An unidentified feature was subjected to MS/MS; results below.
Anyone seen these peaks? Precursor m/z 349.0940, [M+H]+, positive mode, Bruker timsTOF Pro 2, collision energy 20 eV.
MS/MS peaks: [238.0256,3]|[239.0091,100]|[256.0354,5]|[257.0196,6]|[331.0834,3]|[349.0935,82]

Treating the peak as [M+H]+ leaves a neutral of 349.0940 - 1.0073 = 348.0867 Da.
The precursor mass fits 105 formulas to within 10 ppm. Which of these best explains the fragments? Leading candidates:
C13H15F3N4O2S -0.2 ppm, 100%
C11H18ClN6O3P +0.2 ppm, 100%
C18H12N4O4 +2.5 ppm, 100%
C16H14F2N4OS +3.1 ppm, 100%
Coverage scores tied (C16H14F2N4OS, C18H12N4O4); formula set to C16H14F2N4OS (+3.1 ppm, RDBE 11).
Fragment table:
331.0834 C16H13F2N4S+, loss of water (H2O)
257.0196 C13H6FN2OS+, loss of C3H9FN2
256.0354 C10H8F2N3OS+, loss of C6H7N
239.0091 C10H5F2N2OS+, loss of C6H10N2
238.0256 C10H6F2N3S+, loss of C6H9NO
Annotation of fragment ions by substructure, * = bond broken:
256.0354 *NC(=O)c1csc(Nc2cc(F)cc(F)c2)n1
239.0091 *C(=O)c1csc(Nc2cc(F)cc(F)c2)n1
Confirmed: N#CC1CCCC1NC(=O)c1csc(Nc2cc(F)cc(F)c2)n1 (C16H14F2N4OS).
